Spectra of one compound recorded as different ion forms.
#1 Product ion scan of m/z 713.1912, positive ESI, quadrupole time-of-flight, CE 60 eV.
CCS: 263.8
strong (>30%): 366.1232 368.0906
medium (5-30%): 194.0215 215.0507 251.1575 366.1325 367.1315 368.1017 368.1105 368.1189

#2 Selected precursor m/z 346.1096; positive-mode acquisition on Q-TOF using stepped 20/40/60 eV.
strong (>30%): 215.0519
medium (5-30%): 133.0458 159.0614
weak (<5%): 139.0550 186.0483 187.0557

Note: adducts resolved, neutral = 345.1010 from 713.1912 as [2M+Na]+; 345.1023 from 346.1096 as [M+H]+.
Formula	C18H16FNO5
Fragments	from the [2M+Na]+ precursor, 368.0906 C18H16FNNaO5+, 194.0215 C10H5NNaO2+
Smiles	O=C(O)C1COCCN1C(=O)c1ccc(Oc2cccc(F)c2)cc1
